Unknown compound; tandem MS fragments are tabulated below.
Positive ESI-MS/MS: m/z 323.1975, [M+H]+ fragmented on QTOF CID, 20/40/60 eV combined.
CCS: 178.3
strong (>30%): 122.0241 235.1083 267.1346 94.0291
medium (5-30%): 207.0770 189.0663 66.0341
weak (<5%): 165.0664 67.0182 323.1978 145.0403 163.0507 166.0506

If [M+H]+ is correct, the neutral compound is 323.1975 - 1.0073 = 322.1902 Da.
My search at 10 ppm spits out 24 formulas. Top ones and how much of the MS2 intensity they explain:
C17H32ClFS +1.5 ppm, 20%
C17H26N2O4 +3.0 ppm, 97%
C15H28F2N2OS +3.7 ppm, 56%
C11H27N6O3P +6.2 ppm, 29%
C10H23FN8O3 +7.8 ppm, 29%
m/z 122.0241 fits C17H26N2O4 (as C6H4NO2+) and rules out C15H28F2N2OS.
Looks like C17H26N2O4 is the answer: fragments fit, +3.0 ppm, RDBE 6.
Interpretation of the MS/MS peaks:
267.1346 C13H19N2O4+, loss of C4H8
235.1083 C12H15N2O3+, loss of C5H12O
207.0770 C10H11N2O3+, loss of C7H16O
189.0663 C10H9N2O2+, loss of C7H18O2
122.0241 C6H4NO2+, loss of C11H23NO2
94.0291 C5H4NO+, loss of C12H23NO3
66.0341 C4H4N+, loss of C13H23NO4
Matched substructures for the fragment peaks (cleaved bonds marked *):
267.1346 *Oc1cc(C(=O)N2CCOCC2CCOC)ccn1
207.0770 *Oc1cc(C(=O)N2CCOCC2*)ccn1
189.0663 *c1cc(C(=O)N2CCOCC2*)ccn1
122.0241 *Oc1cc(C(*)=O)ccn1
The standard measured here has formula C17H26N2O4 and structure CCC(C)Oc1cc(C(=O)N2CCOCC2CCOC)ccn1.
